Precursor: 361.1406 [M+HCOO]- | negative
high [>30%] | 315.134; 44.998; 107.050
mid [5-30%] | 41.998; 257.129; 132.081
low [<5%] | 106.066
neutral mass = 316.1423
candidate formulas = C17H20N2O4 (+0.3 ppm), C11H26Cl2N4O2 (-2.8 ppm), C11H21N6O3P (+3.5 ppm), C14H27ClF2OS (-4.8 ppm); 23 CHNOPSFCl formulas within 5 ppm
formula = C17H20N2O4
fragments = 315.134 C17H19N2O4-, 107.050 C7H7O-, 41.998 CNO-
smiles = Cc1ccccc1OCC(=O)NCCCNC(=O)c1ccco1
instrument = Orbitrap ID-X
collision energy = NCE 15/20/60 merged
